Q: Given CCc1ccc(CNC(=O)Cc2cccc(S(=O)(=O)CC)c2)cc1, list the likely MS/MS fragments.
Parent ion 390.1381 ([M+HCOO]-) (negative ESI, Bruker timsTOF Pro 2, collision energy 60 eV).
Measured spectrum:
"183.0490","4" [C9H11O2S-]|"154.0093","100" [C7H6O2S-]|"93.0013","29" [C2H5O2S-]|"90.0466","16" [C7H6-]|"63.9619","5" [O2S-]
CCS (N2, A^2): 190.2
